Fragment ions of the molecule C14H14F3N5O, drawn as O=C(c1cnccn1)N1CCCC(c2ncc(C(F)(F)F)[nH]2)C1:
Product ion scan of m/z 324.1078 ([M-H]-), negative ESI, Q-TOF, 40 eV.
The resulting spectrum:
#ProductMz	Relative intensity	annotation
324.1073	493	C14H13F3N5O-
244.0694	114
216.0748	1000	C9H9F3N3-
201.0640	123	C9H8F3N2-
188.0440	77	C7H5F3N3-
187.0486	77	C8H6F3N2-
161.0328	151	C6H4F3N2-
148.0251	382
CCS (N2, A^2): 179.8
